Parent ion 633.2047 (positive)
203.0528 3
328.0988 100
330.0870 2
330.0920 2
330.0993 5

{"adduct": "[2M+Na]+", "neutral_mass": "305.1086", "formula": "C16H19NO3S", "precursor_ion": "C32H38N2NaO6S2+", "fragments": "328.0988 C16H19NNaO3S+", "instrument": "Bruker timsTOF Pro 2", "collision_energy": "stepped 20/40/60 eV", "ccs": "243.7"}
